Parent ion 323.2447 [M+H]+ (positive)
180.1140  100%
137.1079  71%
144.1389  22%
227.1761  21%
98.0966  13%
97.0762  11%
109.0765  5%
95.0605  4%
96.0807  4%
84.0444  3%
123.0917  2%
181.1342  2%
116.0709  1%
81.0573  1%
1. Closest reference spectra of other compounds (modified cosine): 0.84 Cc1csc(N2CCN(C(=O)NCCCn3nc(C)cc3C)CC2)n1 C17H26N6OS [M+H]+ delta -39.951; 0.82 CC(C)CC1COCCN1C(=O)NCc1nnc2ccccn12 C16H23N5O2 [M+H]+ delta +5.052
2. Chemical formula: C17H30N4O2
3. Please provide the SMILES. CCOCC1CCCN(C(=O)NC(C)Cn2nc(C)cc2C)C1
4. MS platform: Bruker timsTOF Pro 2
5. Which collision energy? 40 eV
6. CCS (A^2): 178.6
